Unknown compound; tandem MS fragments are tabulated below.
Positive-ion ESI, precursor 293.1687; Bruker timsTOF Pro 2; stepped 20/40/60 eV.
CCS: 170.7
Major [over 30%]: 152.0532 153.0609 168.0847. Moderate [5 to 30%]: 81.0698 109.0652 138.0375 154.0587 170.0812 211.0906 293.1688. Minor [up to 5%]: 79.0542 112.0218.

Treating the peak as [M+H-H2O]+ leaves a neutral of 293.1687 + 17.0033 = 310.1720 Da.
Even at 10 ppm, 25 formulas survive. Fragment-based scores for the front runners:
C16H26N2O2S +1.6 ppm, 95%
C13H27FN2O3S -2.1 ppm, 73%
C14H28FO4P +3.4 ppm, 16%
C9H23FN8OS +6.5 ppm, 85%
C18H24F2O2 -7.9 ppm, 14%
Given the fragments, C16H26N2O2S is the most plausible formula (+1.6 ppm; RDBE 5).
Product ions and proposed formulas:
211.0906 C10H15N2OS+, loss of C6H10
168.0847 C9H14NS+, loss of C7H11NO
153.0609 C8H11NS+, loss of C8H14NO
152.0532 C8H10NS+, loss of C8H15NO
138.0375 C7H8NS+, loss of C9H17NO
112.0218 C5H6NS+, loss of C11H19NO
109.0652 C7H9O+, loss of C9H16N2S
81.0698 C6H9+, loss of C10H16N2OS
79.0542 C6H7+, loss of C10H18N2OS
Give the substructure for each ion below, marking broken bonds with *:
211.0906 *C(=O)NC(C)c1nc(C(C)(C)C)cs1
168.0847 *C(C)c1nc(C(C)(C)C)cs1
138.0375 *c1nc(C(C)(C)C)cs1
112.0218 *c1csc(C(*)C)n1
The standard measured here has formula C16H26N2O2S and structure CC(NC(=O)CC(C)(O)C1CC1)c1nc(C(C)(C)C)cs1.
